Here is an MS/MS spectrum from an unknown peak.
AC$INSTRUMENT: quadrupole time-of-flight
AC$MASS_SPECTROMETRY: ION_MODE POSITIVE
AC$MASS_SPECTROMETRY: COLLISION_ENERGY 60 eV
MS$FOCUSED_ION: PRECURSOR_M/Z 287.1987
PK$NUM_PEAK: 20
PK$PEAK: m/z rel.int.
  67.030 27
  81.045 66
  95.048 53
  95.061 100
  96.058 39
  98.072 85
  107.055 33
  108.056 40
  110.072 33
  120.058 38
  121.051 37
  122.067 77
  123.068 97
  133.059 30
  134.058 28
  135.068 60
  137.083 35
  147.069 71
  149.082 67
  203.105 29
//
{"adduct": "[M+H]+", "formula": "C15H22N6", "groups": "pyrazole, pyrimidine, long alkyl chain", "smiles": "C1CCCN(c2cc(-n3nc(C)cc3N)ncn2)CCC1"}
